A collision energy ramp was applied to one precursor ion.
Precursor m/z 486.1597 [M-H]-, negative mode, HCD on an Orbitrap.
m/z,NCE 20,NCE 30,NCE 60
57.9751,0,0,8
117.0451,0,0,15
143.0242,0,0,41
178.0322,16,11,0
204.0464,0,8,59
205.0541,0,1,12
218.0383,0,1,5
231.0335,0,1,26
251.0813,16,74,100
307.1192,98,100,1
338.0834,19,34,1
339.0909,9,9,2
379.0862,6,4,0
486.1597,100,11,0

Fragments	307.1192 C17H15N4O2-, 231.0335 C10H7N4OS-, 205.0541 C9H9N4S-
Formula	C26H25N5O3S
Smiles	COc1ccccc1C(=O)Nc1ccc(-c2nnc(SCC(=O)Nc3ccc(C)cc3)n2C)cc1
